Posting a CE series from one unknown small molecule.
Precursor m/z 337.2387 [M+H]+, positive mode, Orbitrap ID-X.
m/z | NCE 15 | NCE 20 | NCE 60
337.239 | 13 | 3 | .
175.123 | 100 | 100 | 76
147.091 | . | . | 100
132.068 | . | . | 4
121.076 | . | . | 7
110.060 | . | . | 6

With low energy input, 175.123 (C11H15N2+) is the prominent product ion; with high energy input, 147.091 (C9H11N2+) is.
Which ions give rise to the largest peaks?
175.123 C11H15N2+; 147.091 C9H11N2+
Molecular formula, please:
C21H28N4
Putative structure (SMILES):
c1ccc(N2CCN(Cc3cccnc3N3CCCCC3)CC2)cc1
Record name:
1-phenyl-4-{[2-(1-piperidinyl)-3-pyridinyl]methyl}piperazine
